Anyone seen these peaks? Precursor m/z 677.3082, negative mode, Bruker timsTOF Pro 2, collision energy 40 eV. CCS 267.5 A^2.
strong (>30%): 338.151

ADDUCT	[2M-H]-
FORMULA	C19H21N3O3
PRECURSOR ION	C38H41N6O6-
FRAGMENTS	338.151 C19H20N3O3-
